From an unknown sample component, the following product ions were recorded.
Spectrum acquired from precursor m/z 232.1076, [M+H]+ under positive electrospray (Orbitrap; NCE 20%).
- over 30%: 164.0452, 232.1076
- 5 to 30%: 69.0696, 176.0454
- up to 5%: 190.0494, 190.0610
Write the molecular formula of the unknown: C12H13N3O2. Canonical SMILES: CC(C1CC1)n1ncc2cc(C(=O)O)cnc21.
